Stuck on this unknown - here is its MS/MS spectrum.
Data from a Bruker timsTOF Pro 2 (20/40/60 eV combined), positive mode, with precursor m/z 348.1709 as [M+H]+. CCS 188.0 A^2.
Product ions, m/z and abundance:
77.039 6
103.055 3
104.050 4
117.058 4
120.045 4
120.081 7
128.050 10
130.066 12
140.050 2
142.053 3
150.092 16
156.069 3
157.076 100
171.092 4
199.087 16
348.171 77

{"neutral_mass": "347.1634", "precursor_ion": "C21H22N3O2+", "fragments": "199.087 C12H11N2O+, 157.076 C10H9N2+, 150.092 C9H12NO+, 130.066 C9H8N+, 128.050 C9H6N+", "diagnostic_ions": "77.039 = phenyl", "formula": "C21H21N3O2", "rdbe": "13", "groups": "amide; benzene ring; pyrazole", "smiles": "C1Oc2ccccc2N(C(=O)CCc2cnn(-c3ccccc3)c2)C1C"}
